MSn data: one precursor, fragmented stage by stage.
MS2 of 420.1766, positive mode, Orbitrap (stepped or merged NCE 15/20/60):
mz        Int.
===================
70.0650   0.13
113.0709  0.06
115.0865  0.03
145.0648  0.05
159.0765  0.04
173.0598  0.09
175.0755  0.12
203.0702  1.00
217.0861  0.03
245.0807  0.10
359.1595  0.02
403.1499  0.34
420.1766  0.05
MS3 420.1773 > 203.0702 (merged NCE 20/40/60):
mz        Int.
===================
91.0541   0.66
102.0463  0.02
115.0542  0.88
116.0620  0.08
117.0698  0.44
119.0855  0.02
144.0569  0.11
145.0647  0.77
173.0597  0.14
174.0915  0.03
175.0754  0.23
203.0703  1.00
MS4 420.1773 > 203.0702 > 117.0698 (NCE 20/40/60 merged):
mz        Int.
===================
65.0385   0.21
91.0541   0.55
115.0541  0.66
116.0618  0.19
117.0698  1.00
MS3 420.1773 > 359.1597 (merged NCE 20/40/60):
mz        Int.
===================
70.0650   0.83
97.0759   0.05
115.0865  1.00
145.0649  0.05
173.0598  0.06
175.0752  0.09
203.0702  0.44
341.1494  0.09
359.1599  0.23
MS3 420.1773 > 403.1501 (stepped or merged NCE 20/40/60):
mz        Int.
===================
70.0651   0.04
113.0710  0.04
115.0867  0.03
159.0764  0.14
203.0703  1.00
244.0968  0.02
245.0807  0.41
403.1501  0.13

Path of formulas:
C20H26N3O7+ -(C8H15N3O4)-> C12H11O3+ -(C3H2O3)-> C9H9+
C20H26N3O7+ -(CH3NO2)-> C19H23N2O5+
C20H26N3O7+ -(H3N)-> C20H23N2O7+
Question: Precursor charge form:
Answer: [M+H]+
Question: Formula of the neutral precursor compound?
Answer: C20H25N3O7
Question: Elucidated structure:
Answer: COc1cc2oc(=O)cc(C)c2cc1CCC(=O)NC(CCCNC(N)=O)C(=O)O
Question: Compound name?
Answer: EiM08-08815
